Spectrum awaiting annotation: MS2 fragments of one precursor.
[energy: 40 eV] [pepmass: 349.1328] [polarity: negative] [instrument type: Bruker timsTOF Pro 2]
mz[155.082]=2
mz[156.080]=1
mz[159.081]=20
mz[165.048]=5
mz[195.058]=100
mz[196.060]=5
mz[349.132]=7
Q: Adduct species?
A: [M-H]-
Q: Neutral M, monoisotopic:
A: 350.1397
Q: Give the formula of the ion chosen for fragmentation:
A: C18H22ClN2O3-
Q: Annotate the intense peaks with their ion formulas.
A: 195.058 C11H12ClO-; 165.048 C10H10Cl-; 159.081 C11H11O-
Q: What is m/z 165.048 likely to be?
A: C10H10Cl-
Q: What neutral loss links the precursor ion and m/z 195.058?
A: C7H10N2O2
Q: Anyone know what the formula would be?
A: C18H23ClN2O3
Q: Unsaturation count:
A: 8
Q: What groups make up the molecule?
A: amide; lactam; benzene ring; aryl chloride
Q: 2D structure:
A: CN1C(=O)CCC1C(=O)NCC1(c2cccc(Cl)c2)CCOCC1
Q: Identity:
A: N-{[4-(3-chlorophenyl)oxan-4-yl]methyl}-1-methyl-5-oxopyrrolidine-2-carboxamide
